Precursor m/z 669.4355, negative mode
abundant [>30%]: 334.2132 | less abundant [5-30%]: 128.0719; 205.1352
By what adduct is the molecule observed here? [2M-H]-
Molecular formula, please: C18H29N3O3
Top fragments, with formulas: 334.2132 C18H28N3O3-; 205.1352 C12H17N2O-; 128.0719 C6H10NO2-
Proposed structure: c1(CCC(=O)N2CCCCC2C(=O)O)c(C)nn(CC(C)C)c1C
Instrument: Bruker timsTOF Pro 2
Which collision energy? stepped 20/40/60 eV
CCS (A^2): 259.2
